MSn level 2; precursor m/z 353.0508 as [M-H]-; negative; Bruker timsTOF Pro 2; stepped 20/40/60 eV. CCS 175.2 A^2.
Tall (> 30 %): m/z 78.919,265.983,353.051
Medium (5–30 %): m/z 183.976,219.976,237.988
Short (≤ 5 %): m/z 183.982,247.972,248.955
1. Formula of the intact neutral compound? C15H19BrN2O3
2. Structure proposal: C(CC(=O)Nc1ccc(Br)cc1C)C(=O)N1CCOCC1
